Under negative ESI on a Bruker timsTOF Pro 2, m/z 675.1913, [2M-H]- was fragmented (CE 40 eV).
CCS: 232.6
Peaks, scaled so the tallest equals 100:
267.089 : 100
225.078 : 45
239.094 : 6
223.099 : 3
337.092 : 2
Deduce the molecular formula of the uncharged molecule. C15H13F3N4O2. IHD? 10. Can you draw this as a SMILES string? c1(=O)c2cnn(-c3ccccc3C)c2ncn1CC(O)C(F)(F)F.
